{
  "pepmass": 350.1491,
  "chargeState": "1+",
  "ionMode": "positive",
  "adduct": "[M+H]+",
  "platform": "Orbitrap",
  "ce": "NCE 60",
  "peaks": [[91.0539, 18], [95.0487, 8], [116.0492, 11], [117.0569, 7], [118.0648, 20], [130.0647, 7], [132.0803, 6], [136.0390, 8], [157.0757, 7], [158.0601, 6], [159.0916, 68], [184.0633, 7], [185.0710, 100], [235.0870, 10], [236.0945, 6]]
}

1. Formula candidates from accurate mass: C20H19N3O3 (-2.3 ppm), C20H22ClF2N (+2.7 ppm), C13H24FN5OS2 (+3.4 ppm); 32 CHNOPSFCl formulas within 5 ppm
2. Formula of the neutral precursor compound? C20H19N3O3
3. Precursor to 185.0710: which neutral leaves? C9H11NO2
4. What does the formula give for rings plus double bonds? 13
5. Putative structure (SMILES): CCOC(=O)c1cccc(NC(=O)c2cc(C)nn2-c2ccccc2)c1
6. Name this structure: ETHYL 3-(3-METHYL-1-PHENYL-1H-PYRAZOLE-5-AMIDO)BENZOATE
